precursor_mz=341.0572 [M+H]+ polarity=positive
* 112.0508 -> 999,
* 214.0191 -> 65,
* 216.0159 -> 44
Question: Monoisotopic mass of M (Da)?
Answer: 340.0494
Question: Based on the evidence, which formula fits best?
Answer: C14H14Cl2N4O2
Question: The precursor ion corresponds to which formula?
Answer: C14H15Cl2N4O2+
Question: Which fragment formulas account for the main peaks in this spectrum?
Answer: 214.0191 C10H10Cl2N+, 112.0508 C4H6N3O+
Question: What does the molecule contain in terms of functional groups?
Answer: amide, benzene ring, aryl chloride
Question: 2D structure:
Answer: c1cc2c(c(Cl)c1Cl)N(C(=O)Cn1ncn(C)c1=O)CCC2
Question: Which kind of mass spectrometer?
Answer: Bruker timsTOF Pro 2
Question: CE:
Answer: 40 eV
Question: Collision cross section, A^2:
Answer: 170.8
